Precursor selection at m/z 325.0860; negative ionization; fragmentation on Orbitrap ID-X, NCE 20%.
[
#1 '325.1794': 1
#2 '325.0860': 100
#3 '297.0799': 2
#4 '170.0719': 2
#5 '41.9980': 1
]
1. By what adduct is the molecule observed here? [M-H]-
2. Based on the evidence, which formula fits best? C17H15ClN4O
3. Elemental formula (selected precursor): C17H14ClN4O-
4. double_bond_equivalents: 12
5. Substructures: amide; benzene ring; pyridine; imidazole; aryl chloride
6. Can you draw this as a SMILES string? Cc1ccc2nc(C)c(C(=O)NN=Cc3cccc(Cl)c3)n2c1
